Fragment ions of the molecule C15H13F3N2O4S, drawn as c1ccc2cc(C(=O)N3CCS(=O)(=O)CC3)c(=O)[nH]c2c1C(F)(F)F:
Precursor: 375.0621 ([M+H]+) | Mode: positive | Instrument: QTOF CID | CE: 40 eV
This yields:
240.027  100; 220.021  38; 192.026  13; 258.038  7; 164.031  2
